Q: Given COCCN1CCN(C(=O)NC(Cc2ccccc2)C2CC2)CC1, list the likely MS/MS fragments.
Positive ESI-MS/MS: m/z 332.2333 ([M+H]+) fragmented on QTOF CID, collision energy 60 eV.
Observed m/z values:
Peak m/z;INTENSITY;Ion
70.065;8.8;C4H8N+
83.060;13.1;C4H7N2+
84.068;30.9;C4H8N2+
84.081;72.6;C5H10N+
91.055;100.0;C7H7+
96.081;2.3;C6H10N+
98.084;7.6;C5H10N2+
102.092;29.9;C5H12NO+
112.098;2.3;C6H12N2+
113.108;79.0;C6H13N2+
115.055;3.8;C9H7+
117.070;8.7;C9H9+
128.064;3.0;C10H8+
145.134;41.2;C7H17N2O+
CCS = 179.8
